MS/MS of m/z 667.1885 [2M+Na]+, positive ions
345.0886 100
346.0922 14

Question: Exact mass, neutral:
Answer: 322.0987
Question: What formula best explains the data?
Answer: C15H18N2O4S
Question: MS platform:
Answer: Bruker timsTOF Pro 2
Question: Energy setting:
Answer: 20 eV
Question: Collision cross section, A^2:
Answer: 255.4
